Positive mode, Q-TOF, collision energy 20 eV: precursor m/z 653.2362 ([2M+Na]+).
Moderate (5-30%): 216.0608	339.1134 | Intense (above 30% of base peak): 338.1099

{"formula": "C16H17N3O4"}
